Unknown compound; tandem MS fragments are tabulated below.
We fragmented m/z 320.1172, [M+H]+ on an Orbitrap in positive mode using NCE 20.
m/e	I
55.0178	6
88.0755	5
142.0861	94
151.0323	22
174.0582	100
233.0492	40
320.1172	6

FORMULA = C14H17N5O2S
GROUPS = amide, thioether, benzene ring, morpholine
SMILES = O=C(CCSc1nnnn1-c1ccccc1)N1CCOCC1
